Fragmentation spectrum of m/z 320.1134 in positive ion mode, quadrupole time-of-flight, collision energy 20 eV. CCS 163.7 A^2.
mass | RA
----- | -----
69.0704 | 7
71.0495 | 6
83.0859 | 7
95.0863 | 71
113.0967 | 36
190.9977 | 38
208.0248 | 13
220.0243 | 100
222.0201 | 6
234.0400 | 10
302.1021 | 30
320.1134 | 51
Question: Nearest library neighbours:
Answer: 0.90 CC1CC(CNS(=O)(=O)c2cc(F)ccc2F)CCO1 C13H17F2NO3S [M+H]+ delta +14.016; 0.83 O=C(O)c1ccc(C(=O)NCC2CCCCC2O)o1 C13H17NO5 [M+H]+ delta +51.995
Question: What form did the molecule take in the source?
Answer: [M+H]+
Question: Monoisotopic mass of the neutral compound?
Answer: 319.1054
Question: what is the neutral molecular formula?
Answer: C14H19F2NO3S
Question: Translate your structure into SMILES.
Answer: Cc1cc(F)c(S(=O)(=O)NC(C)CC2CCOC2)cc1F
